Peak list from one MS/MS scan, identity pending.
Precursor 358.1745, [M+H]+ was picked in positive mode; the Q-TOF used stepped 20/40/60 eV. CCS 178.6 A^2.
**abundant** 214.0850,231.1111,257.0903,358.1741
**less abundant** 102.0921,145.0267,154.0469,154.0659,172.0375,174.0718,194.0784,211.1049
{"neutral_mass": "357.1664", "formula": "C17H22F3N3O2", "groups": "alcohol; aniline nitrogen; urea; benzene ring; pyrrolidine; trifluoromethyl", "smiles": "O=C(NC1CCN(c2ccccc2C(F)(F)F)C1)NC1(CO)CCC1"}
